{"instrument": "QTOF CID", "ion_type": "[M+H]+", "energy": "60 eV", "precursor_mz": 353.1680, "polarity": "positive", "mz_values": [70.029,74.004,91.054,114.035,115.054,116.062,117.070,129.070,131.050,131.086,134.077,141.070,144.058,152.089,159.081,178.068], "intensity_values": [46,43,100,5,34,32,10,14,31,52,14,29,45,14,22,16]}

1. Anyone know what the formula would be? C18H22F2N2O3
2. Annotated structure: Cc1oc2ccccc2c1CCNC(=O)N1CCOC(C)(C(F)F)C1
